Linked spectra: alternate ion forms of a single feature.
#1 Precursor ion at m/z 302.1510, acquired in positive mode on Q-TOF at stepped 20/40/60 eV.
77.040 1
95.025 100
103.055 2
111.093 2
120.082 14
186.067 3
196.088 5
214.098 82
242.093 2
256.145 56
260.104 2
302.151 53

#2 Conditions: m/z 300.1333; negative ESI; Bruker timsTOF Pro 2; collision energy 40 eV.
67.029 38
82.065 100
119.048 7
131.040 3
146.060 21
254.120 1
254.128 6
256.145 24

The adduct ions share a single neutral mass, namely 301.1437 from 302.1510 as [M+H]+; 301.1406 from 300.1333 as [M-H]-.
Formula: C16H19N3O3
Fragments: from the [M-H]- precursor, 256.145 C15H18N3O-; 254.128 C15H16N3O-; 146.060 C9H8NO-; 67.029 C3H3N2-
Name: 2-[3-(1-propyl-1H-pyrazole-5-amido)phenyl]propanoic acid
Smiles: CCCn1nccc1C(=O)Nc1cccc(C(C)C(=O)O)c1
